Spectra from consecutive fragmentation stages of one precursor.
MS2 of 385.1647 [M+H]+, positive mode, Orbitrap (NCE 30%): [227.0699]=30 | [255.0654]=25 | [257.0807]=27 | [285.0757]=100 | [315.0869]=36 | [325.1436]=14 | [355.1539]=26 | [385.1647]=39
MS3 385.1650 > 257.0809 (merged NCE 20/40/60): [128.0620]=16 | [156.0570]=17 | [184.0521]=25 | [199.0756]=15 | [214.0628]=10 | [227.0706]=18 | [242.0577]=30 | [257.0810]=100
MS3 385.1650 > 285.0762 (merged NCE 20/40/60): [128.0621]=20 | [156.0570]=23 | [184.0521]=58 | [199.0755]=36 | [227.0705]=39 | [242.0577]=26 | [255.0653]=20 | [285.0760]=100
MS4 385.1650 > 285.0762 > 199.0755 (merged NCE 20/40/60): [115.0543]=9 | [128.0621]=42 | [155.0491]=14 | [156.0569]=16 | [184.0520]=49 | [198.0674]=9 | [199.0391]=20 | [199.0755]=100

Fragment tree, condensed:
C22H25O6+ -(C7H12O2)-> C15H13O4+
C22H25O6+ -(C6H12O)-> C16H13O5+ -(C3H2O3)-> C13H11O2+
Formula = C22H24O6
Class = Tannins / Hydrolyzable tannins
Np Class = Shikimates and Phenylpropanoids; Lignans; Dibenzocyclooctadienes lignans
Name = Schizandrin C
Smiles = COc1c2c(cc3c1-c1c(cc4c(c1OC)OCO4)CC(C)C(C)C3)OCO2
